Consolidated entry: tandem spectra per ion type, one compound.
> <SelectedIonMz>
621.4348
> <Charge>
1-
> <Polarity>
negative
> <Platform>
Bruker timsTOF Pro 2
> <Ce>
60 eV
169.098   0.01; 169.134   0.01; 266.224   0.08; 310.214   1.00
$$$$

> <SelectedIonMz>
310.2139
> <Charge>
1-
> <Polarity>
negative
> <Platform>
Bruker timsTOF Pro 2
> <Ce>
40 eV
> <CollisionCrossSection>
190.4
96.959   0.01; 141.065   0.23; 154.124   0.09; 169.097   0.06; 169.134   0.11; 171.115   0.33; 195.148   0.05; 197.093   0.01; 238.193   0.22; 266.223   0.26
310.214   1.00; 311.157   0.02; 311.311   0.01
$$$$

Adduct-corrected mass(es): 311.2210 from 621.4348 as [2M-H]-, 311.2212 from 310.2139 as [M-H]-.
Based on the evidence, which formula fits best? C16H29N3O3. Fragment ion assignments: from the [M-H]- precursor, 266.223 C15H28N3O-; 238.193 C13H24N3O-; 171.115 C8H15N2O2-; 169.134 C9H17N2O-; 141.065 C6H9N2O2-. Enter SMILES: CC1CCCC(NC(=O)CN2CCN(C(C)C(=O)O)CC2)C1.
